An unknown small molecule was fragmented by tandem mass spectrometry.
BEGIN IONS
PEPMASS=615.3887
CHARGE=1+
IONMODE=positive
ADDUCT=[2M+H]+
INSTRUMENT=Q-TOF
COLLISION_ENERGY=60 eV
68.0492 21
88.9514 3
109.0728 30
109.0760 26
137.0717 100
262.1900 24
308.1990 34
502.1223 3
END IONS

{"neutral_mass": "307.1896", "precursor_ion": "C32H51N6O6+", "formula": "C16H25N3O3", "rdbe": "6", "smiles": "Cc1n[nH]c(C)c1CC(=O)NC(CC1CCCCC1)C(=O)O", "name": "3-cyclohexyl-2-[2-(3,5-dimethyl-1H-pyrazol-4-yl)acetamido]propanoic acid"}
